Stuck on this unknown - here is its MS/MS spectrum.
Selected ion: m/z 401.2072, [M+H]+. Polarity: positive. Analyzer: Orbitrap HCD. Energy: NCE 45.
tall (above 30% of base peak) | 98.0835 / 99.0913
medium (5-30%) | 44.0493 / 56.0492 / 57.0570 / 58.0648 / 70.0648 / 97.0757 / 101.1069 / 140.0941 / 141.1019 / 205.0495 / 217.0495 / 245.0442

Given [M+H]+, one obtains M = 401.2072 - 1.0073 = 400.1999 Da.
With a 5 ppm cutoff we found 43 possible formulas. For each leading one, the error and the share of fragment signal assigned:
C22H28N2O5 +0.3 ppm, 100%
C20H30F2N2O2S +0.8 ppm, 100%
C15H28N8O3S -1.5 ppm, 100%
C17H29ClN6O3 +2.4 ppm, 100%
Equal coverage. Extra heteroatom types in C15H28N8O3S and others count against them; C22H28N2O5 stands (+0.3 ppm, RDBE 10).
Key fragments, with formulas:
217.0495 C12H9O4+, loss of C10H20N2O
141.1019 C7H13N2O+, loss of C15H16O4
140.0941 C7H12N2O+, loss of C15H17O4
101.1069 C5H13N2+, loss of C17H16O5
99.0913 C5H11N2+, loss of C17H18O5
98.0835 C5H10N2+, loss of C17H19O5
97.0757 C5H9N2+, loss of C17H20O5
70.0648 C4H8N+, loss of C18H21NO5
57.0570 C3H7N+, loss of C19H22NO5
Note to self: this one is Cc1cc(=O)oc2c3c(cc(OCC(=O)N4CCN(C)CC4)c12)OC(C)(C)CC3, C22H28N2O5.
